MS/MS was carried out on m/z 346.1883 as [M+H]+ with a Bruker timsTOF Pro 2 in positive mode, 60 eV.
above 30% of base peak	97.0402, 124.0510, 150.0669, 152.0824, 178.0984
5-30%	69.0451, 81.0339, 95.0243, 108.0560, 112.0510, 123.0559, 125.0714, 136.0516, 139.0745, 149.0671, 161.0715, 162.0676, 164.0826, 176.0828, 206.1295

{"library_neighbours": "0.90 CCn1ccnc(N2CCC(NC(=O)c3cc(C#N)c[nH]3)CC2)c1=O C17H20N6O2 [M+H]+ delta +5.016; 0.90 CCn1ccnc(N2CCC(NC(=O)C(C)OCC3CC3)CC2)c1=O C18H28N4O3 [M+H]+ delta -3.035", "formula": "C17H23N5O3", "smiles": "CCn1ccnc(N2CCC(NC(=O)NCc3ccoc3)CC2)c1=O", "name": "1-[1-(4-ethyl-3-oxo-3,4-dihydropyrazin-2-yl)piperidin-4-yl]-3-[(furan-3-yl)methyl]urea"}
